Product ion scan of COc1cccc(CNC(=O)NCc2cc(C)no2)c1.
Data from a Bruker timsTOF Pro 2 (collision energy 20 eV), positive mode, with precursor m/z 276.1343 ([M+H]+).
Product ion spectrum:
Dominant: 113.071 [C5H9N2O+]; 121.065 [C8H9O+] | Intermediate: 72.044 [C3H6NO+]; 96.044 [C5H6NO+]; 139.051 [C6H7N2O2+]; 276.135 [C14H18N3O3+] | Minor: 91.054 [C7H7+]
CCS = 163.8
